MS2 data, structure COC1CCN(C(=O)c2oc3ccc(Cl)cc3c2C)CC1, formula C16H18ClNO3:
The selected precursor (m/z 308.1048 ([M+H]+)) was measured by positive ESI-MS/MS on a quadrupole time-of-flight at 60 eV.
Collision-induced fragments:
74.0160 3
75.0236 13
101.0390 67 C8H5+
102.0470 100 C8H6+
110.9998 3
114.0472 10 C9H6+
129.0453 4
137.0159 99 C8H6Cl+
149.0165 21 C9H6Cl+
165.0113 21 C9H6ClO+
193.0060 88 C10H6ClO2+
Collision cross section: 172.0
